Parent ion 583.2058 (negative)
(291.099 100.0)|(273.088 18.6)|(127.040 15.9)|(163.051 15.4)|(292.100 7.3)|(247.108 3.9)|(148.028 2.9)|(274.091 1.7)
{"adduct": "[2M-H]-", "formula": "C14H16N2O5", "fragments": "291.099 C14H15N2O5-, 273.088 C14H13N2O4-, 247.108 C13H15N2O3-, 163.051 C8H7N2O2-, 127.040 C6H7O3-", "smiles": "Cn1c(=O)oc2cc(NC(=O)CC(C)(C)C(=O)O)ccc21", "instrument": "Bruker timsTOF Pro 2", "collision_energy": "40 eV", "ccs": "223.2"}
